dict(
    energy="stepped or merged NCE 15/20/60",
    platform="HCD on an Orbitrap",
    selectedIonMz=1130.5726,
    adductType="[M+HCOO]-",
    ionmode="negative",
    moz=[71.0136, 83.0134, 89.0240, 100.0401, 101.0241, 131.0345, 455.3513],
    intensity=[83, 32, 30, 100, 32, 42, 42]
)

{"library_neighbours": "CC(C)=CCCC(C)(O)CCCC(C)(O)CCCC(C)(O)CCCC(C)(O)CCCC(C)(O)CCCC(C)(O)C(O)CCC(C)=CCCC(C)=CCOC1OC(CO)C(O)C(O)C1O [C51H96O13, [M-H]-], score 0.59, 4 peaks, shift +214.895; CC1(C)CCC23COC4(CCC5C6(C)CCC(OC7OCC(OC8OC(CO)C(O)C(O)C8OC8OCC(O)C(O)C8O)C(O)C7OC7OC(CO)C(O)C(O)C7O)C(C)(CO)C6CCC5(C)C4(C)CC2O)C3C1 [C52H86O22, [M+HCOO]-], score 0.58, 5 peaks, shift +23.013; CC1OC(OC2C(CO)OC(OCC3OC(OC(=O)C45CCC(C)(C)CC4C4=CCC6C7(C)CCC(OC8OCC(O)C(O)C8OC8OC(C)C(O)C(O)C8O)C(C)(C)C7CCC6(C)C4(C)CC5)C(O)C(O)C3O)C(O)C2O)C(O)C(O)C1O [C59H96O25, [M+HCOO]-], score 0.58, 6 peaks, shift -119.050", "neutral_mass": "1085.5771", "formula": "C54H87NO21", "fragments": "131.0345 C5H7O4-, 101.0241 C4H5O3-, 100.0401 C4H6NO2-, 89.0240 C3H5O3-, 83.0134 C4H3O2-, 71.0136 C3H3O2-", "groups": "ester, amide, alcohol, glycoside", "smiles": "CC(=O)NC1C(OC2CCC3(C)C(CCC4(C)C3CC=C3C5CC(C)(C)CCC5(C(=O)OC5OC(CO)C(O)C(O)C5O)CCC34C)C2(C)C)OC(COC2OCC(O)C(O)C2OC2OCC(O)C(O)C2O)C(O)C1O"}
